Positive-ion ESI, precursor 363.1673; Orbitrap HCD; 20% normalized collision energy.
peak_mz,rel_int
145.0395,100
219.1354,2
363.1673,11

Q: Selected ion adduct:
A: [M+H]+
Q: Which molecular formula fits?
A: C18H18N8O
Q: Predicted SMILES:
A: Cn1ncc2c(N3CCN(C(=O)c4ccc5nc[nH]c5c4)CC3)ncnc21
